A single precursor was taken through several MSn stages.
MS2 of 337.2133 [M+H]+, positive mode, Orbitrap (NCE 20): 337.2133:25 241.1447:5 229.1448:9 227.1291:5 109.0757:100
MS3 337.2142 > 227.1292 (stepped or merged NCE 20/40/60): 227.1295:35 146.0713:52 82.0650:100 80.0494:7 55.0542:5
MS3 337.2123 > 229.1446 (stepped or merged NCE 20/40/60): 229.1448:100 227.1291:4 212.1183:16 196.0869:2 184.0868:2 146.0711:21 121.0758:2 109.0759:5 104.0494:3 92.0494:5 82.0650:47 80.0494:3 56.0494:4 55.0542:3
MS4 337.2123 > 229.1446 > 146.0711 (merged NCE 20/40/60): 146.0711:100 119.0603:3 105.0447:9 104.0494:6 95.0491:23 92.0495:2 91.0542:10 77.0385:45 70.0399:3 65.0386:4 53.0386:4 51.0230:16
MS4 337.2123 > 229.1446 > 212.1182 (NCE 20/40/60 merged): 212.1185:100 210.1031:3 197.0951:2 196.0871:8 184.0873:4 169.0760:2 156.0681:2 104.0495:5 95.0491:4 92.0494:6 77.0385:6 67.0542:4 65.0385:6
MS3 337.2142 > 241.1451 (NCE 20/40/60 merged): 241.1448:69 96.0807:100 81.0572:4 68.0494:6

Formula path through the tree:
C19H25N6+ -(C6H10N2)-> C13H15N4+
C19H25N6+ -(C6H8N2)-> C13H17N4+ -(C5H9N)-> C8H8N3+
C19H25N6+ -(C6H8N2)-> C13H17N4+ -(H3N)-> C13H14N3+
C19H25N6+ -(C5H8N2)-> C14H17N4+
1. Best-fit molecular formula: C19H24N6
2. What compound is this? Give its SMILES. Cc1c(CN2CCC(c3nncn3-c3ccccc3)CC2)cnn1C
